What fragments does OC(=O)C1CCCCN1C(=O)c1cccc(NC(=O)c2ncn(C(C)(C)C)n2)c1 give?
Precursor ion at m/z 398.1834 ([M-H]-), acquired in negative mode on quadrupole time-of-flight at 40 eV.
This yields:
big peaks (over 30%)	124.088 [C6H10N3-]; 187.063 [C9H7N4O-]; 352.179 [C19H22N5O2-]
mid-size peaks (5 to 30%)	97.077; 227.083 [C13H11N2O2-]; 229.098 [C13H13N2O2-]; 270.136 [C14H16N5O-]; 273.089 [C14H13N2O4-]; 295.108; 296.116 [C15H14N5O2-]; 298.132 [C15H16N5O2-]; 326.199 [C18H24N5O-]; 354.195 [C19H24N5O2-]; 398.184 [C20H24N5O4-]
small peaks (up to 5%)	68.026 [C2H2N3-]; 110.061 [C6H8NO-]
Ion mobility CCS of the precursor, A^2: 193.7
